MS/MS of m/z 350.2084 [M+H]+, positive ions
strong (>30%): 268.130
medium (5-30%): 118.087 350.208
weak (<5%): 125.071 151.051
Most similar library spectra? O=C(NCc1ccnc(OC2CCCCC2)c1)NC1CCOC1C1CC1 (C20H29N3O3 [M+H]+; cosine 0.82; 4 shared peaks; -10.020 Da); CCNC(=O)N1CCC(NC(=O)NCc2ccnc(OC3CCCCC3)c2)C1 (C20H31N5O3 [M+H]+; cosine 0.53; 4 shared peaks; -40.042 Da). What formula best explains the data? C18H27N3O4. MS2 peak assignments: 268.130 C12H18N3O4+, 125.071 C6H9N2O+, 118.087 C5H12NO2+. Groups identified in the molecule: alcohol; urea; pyridine; morpholine. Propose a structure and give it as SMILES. C1CCCCC1Oc1cc(CNC(=O)N2CCOC(CO)C2)ccn1. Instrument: Bruker timsTOF Pro 2. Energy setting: 20 eV. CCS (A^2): 188.7.
